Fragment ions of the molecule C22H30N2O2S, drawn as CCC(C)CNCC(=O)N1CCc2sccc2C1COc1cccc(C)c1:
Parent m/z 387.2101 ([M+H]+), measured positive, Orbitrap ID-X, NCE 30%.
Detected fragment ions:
[44.0494,19] = C2H6N+
[100.1118,80] = C6H14N+
[128.0527,5]
[133.0646,19] = C9H9O+
[152.0527,32] = C8H10NS+
[243.0843,9] = C15H15OS+
[260.1108,100] = C15H18NOS+
[387.2114,8] = C22H31N2O2S+
